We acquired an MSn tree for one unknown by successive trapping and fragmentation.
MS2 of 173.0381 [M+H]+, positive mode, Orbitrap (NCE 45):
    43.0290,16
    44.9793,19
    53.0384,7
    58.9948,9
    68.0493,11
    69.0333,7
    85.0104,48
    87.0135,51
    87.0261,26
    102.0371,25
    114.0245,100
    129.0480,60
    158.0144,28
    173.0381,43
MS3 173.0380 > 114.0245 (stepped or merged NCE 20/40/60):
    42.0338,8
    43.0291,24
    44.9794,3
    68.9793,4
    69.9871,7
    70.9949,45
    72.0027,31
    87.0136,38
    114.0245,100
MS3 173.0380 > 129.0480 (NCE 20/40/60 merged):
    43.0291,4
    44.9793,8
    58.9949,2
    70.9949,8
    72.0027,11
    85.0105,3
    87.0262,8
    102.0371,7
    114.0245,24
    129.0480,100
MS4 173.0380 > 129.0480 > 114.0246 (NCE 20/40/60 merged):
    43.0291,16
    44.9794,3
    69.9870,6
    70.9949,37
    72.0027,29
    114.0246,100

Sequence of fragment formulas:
C6H9N2O2S+ -(C2H3O2)-> C4H6N2S+
C6H9N2O2S+ -(CO2)-> C5H9N2S+ -(CH3)-> C4H6N2S+
{"formula": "C6H8N2O2S", "smiles": "CCc1nc(N)sc1C(=O)O"}
